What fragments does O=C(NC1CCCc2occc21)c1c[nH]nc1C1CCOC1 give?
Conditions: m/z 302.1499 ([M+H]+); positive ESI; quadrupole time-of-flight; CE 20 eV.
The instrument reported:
(302.1474, 32) [C16H20N3O3+] (182.0968, 53) (182.0916, 268) [C8H12N3O2+] (177.0895, 30)
(165.0655, 379) [C8H9N2O2+] (121.0651, 1000) [C8H9O+]
Collision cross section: 171.2
